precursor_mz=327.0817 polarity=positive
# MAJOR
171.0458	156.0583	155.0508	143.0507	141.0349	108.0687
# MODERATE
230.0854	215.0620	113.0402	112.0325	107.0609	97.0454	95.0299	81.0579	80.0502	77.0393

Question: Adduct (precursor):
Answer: [M+H]+
Question: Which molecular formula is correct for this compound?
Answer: C14H15FN2O4S
Question: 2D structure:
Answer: COc1cc(F)c(S(=O)(=O)Nc2cc(C)ccn2)cc1OC
Question: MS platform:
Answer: Bruker timsTOF Pro 2
Question: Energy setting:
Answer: 40 eV
Question: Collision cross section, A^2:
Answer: 173.5
